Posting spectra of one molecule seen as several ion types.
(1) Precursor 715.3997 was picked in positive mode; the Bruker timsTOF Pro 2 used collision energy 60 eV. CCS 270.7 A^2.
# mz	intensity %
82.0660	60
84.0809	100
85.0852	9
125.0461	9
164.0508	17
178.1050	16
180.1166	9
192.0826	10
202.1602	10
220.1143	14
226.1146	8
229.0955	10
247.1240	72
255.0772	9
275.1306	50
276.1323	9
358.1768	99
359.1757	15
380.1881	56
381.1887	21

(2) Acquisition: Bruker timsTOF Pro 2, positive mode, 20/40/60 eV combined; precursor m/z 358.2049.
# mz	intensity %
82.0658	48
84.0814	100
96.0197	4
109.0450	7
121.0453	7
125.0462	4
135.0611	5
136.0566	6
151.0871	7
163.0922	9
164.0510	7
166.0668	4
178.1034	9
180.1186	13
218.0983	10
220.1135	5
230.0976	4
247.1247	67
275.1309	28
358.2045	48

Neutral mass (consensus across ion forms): 357.1962 from 715.3997 as [2M+H]+; 357.1976 from 358.2049 as [M+H]+
Formula	C19H24FN5O
Fragments	from the [2M+H]+ precursor, 275.1306 C14H16FN4O+; 164.0508 C9H7FNO+; 125.0461 C4H5N4O+; 84.0809 C5H10N+; 82.0660 C5H8N+
Smiles	CC1CCN(C(=O)c2cn(C3CCNCC3)nn2)C1c1cccc(F)c1
Name	4-{4-[2-(3-fluorophenyl)-3-methylpyrrolidine-1-carbonyl]-1H-1,2,3-triazol-1-yl}piperidine
